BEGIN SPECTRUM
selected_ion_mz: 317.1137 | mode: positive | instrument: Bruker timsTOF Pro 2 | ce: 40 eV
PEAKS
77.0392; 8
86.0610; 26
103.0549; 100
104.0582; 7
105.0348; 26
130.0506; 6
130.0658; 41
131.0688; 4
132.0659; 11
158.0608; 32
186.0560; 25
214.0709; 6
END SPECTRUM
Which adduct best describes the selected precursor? [M+H]+
Monoisotopic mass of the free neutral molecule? 316.1059
Which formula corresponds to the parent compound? C16H16N2O5
Interpreted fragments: 158.0608 C10H8NO+; 130.0658 C9H8N+; 86.0610 C4H8NO+
What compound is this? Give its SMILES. O=C(O)C1CN(C(=O)Cc2coc(-c3ccccc3)n2)CCO1
